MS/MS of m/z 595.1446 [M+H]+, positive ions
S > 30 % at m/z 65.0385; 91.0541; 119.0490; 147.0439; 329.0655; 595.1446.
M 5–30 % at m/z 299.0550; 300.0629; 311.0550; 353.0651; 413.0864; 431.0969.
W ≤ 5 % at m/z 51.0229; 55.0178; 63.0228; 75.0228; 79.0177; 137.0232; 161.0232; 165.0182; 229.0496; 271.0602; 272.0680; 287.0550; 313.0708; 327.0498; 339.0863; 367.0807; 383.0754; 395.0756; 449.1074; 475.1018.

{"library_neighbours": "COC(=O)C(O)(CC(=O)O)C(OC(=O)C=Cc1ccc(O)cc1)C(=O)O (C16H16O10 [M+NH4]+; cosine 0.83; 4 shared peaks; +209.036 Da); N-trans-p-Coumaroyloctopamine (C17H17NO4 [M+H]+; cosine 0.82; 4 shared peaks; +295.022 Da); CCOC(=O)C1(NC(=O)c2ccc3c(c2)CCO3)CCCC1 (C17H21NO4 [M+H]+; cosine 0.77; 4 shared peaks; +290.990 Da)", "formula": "C30H26O13", "rdbe": "18", "smiles": "O=C(C=Cc1ccc(O)cc1)OC1C(c2c(O)cc(O)c3c(=O)cc(-c4ccc(O)c(O)c4)oc23)OC(CO)C(O)C1O", "name": "Orientin-2''-O-p-trans-coumarate", "main_family": "Fabaceae", "instrument": "Orbitrap ID-X, MSn scans merged into one pseudo-MS2", "collision_energy": "merged NCE 20/40/45/60"}
